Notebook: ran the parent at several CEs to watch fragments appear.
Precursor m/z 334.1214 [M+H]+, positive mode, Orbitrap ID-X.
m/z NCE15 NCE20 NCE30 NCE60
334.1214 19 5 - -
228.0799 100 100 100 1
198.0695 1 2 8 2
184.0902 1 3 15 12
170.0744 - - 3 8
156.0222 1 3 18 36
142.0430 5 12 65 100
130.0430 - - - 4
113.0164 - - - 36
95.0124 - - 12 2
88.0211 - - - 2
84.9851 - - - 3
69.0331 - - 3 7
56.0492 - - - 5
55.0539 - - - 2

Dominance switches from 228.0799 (C9H14N3O2S+) to 142.0430 (C5H8N3S+) across the collision energy range.
Annotate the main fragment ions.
228.0799 C9H14N3O2S+; 184.0902 C8H14N3S+; 156.0222 C5H6N3OS+; 142.0430 C5H8N3S+; 113.0164 C4H5N2S+; 95.0124 C5H3O2+
Q: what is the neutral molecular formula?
C16H19N3O3S
Annotation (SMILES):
CCc1nnc(NC(=O)C2(C)COC(c3ccccc3)OC2)s1
